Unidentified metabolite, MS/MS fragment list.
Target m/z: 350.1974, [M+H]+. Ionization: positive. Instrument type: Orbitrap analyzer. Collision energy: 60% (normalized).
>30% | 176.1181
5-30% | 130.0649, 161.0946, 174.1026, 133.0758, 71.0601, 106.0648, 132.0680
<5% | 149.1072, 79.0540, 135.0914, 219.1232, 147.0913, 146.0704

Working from [M+H]+: M = 350.1974 - 1.0073 = 349.1901 Da.
The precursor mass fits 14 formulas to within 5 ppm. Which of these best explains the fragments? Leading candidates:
C20H23N5O -0.4 ppm, 99%
C20H31NS2 +0.9 ppm, 18%
C12H25ClFN9 -1.2 ppm, 26%
C15H23F4N5 +3.3 ppm, 82%
C17H24FN5O2 -3.7 ppm, 99%
Result: C20H23N5O (-0.4 ppm, RDBE 12). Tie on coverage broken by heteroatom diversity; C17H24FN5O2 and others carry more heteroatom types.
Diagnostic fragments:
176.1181 C10H14N3+, loss of C10H10N2O
174.1026 C10H12N3+, loss of C10H12N2O
161.0946 C9H11N3+, loss of C11H13N2O
149.1072 C9H13N2+, loss of C11H11N3O
133.0758 C8H9N2+, loss of C12H15N3O
132.0680 C8H8N2+, loss of C12H16N3O
130.0649 C9H8N+, loss of C11H16N4O
The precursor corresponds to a C20H23N5O species with structure CN(C)c1ncc2c(n1)CCC(NC(=O)Cn1ccc3ccccc31)C2.
